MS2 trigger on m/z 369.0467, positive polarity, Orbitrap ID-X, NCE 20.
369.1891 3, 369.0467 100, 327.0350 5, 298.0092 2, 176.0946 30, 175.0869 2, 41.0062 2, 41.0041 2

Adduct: [M+H]+
Formula: C16H14ClFN2O3S
Fragments: 327.0350 C14H13ClFN2O2S+; 176.0946 C10H12N2O+
Smiles: CC(=O)N1Cc2ccc(NS(=O)(=O)c3cc(F)cc(Cl)c3)cc2C1
